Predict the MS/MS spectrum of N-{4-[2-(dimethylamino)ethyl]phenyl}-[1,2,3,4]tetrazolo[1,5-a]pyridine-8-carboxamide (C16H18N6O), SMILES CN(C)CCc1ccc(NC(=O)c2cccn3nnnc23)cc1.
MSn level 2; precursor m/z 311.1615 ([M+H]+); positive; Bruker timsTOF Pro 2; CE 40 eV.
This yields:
91.0547 70
93.0453 17
118.0658 25
119.0246 15
119.0685 58
120.0811 61
128.0502 51
146.0608 35
164.1314 100
183.0824 24
193.0769 21
209.0952 18
210.1032 31
238.0983 41
Ion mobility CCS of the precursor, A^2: 179.1
